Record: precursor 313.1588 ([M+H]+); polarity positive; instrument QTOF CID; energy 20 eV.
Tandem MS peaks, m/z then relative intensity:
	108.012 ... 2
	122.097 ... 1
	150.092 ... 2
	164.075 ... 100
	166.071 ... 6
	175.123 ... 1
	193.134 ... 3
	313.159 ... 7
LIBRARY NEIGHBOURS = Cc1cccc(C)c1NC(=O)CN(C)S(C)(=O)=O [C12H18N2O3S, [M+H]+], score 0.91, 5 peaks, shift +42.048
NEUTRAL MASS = 312.1508
FORMULA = C15H24N2O3S
FRAGMENTS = 164.075 C6H14NO2S+
GROUPS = amide, sulfonamide, benzene ring
SMILES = CCCCS(=O)(=O)N(C)CC(=O)Nc1c(C)cccc1C
